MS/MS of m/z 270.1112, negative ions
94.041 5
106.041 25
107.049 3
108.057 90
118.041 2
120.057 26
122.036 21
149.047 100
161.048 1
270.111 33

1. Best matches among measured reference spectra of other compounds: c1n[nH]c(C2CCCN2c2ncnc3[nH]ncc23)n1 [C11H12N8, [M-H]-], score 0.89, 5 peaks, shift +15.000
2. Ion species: [M-H]-
3. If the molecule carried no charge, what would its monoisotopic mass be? 271.1182
4. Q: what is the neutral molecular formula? C12H13N7O
5. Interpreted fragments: 149.047 C6H5N4O-; 122.036 C5H4N3O-; 120.057 C6H6N3-; 108.057 C5H6N3-; 106.041 C5H4N3-; 94.041 C4H4N3-
6. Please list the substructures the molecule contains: pyrrolidine, pyrimidine
7. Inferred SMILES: Cc1noc2ncnc(N3CCCC3c3ncn[nH]3)c12
8. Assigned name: 5-[(2S)-1-{3-methyl-[1,2]oxazolo[5,4-d]pyrimidin-4-yl}pyrrolidin-2-yl]-1H-1,2,4-triazole
9. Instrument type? Bruker timsTOF Pro 2
10. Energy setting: stepped 20/40/60 eV
11. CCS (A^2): 158.9
